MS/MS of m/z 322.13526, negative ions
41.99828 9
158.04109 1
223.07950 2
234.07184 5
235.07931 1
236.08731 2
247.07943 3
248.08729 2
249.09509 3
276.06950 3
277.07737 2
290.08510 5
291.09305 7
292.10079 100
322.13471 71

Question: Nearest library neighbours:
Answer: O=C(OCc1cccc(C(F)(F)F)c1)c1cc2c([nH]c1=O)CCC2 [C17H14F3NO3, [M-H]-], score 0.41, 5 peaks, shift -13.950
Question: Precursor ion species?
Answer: [M-H]-
Question: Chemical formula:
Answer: C19H18FN3O
Question: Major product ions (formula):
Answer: 292.10079 C18H13FN2O-, 291.09305 C18H12FN2O-, 290.08510 C18H11FN2O-, 276.06950 C17H9FN2O-, 249.09509 C17H12FN-, 247.07943 C17H10FN-, 234.07184 C16H9FN-, 41.99828 CNO-
Question: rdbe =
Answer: 12
Question: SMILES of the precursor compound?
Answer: CNCc1ccc(-c2[nH]c3cc(F)cc4c3c2CCNC4=O)cc1
Question: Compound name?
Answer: Rucaparib
Question: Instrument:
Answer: Orbitrap ID-X, MSn scans merged into one pseudo-MS2
Question: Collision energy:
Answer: merged NCE 20/40/45/60
